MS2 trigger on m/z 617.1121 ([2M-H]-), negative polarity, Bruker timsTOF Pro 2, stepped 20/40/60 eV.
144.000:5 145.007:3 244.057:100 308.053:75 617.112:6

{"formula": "C10H13F2N3O4S", "precursor_ion": "C20H25F4N6O8S2-", "rdbe": "5", "smiles": "Cc1[nH]ncc1S(=O)(=O)N1CCC(C(=O)O)C(F)(F)C1", "name": "3,3-difluoro-1-[(5-methyl-1H-pyrazol-4-yl)sulfonyl]piperidine-4-carboxylic acid"}
